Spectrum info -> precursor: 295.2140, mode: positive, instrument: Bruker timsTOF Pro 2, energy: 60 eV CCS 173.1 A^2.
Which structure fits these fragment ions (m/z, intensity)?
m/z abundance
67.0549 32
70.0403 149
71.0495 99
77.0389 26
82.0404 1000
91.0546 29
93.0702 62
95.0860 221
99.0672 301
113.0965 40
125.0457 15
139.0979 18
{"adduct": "[M+H]+", "formula": "C15H26N4O2", "groups": "amide", "smiles": "CC(C)(C)n1ncnc1CNC(=O)C1CCCOC1CC"}
